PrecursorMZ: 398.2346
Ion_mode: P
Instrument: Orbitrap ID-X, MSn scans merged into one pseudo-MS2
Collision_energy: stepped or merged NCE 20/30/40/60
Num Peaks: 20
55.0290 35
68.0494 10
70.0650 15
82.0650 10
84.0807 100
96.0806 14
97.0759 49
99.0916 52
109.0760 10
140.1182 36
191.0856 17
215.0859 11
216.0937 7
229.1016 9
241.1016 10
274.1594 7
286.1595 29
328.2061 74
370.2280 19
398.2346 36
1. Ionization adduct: [M+H]+
2. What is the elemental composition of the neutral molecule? C25H27N5
3. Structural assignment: C1=Cc2ccccc2C(=C2CCN(CCCCc3nn[nH]n3)CC2)c2ccccc21
4. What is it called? AT-56
